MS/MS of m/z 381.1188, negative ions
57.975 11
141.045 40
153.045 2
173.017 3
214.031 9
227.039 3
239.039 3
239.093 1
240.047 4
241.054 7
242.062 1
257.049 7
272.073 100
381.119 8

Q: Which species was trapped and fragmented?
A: [M-H]-
Q: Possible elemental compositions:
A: C20H19FN4OS (-0.7 ppm), C17H25F3O2S2 (+3.3 ppm), C17H26ClF2O3P (-4.0 ppm); 66 CHNOPSFCl formulas within 5 ppm
Q: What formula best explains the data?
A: C20H19FN4OS
Q: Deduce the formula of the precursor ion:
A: C20H18FN4OS-
Q: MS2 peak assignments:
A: 272.073 C13H12N4OS-, 257.049 C12H9N4OS-, 241.054 C12H9N4S-
Q: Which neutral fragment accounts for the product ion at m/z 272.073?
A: C7H6F
Q: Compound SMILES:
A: C(Sc1nnc(-c2c[nH]c3ccccc23)n1CCOC)c1ccccc1F
Q: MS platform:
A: Orbitrap ID-X
Q: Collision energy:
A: stepped or merged NCE 15/20/60
